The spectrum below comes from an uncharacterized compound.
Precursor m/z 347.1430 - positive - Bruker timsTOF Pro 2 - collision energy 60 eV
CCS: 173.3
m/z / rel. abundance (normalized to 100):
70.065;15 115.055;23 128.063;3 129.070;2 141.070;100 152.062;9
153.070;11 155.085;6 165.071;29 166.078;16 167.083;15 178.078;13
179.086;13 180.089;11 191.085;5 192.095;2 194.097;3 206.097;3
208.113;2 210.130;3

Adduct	[M+H]+
Formula	C18H22N2O3S
Smiles	C(c1ccc2ccccc2c1)C1CCCN1C(=O)CS(=O)(=O)NC
Name	N-methyl-2-{2-[(naphthalen-2-yl)methyl]pyrrolidin-1-yl}-2-oxoethane-1-sulfonamide
